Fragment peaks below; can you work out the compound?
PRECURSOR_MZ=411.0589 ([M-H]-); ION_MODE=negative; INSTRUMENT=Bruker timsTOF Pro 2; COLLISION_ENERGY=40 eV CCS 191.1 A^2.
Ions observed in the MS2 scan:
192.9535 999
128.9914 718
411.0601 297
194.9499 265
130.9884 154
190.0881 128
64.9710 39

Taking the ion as [M-H]-, the neutral mass is 411.0589 + 1.0073 = 412.0662 Da.
Of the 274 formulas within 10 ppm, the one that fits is C18H18ClFN2O4S (+0.5 ppm, RDBE 10).
Assign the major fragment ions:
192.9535 C6H3ClFO2S-, loss of C12H14N2O2
128.9914 C6H3ClF-, loss of C12H14N2O4S
64.9710 HO2S-, loss of C18H16ClFN2O2
Assigned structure O=C(c1ccc(CNS(=O)(=O)c2ccc(F)c(Cl)c2)cc1)N1CCOCC1; molecular formula C18H18ClFN2O4S.
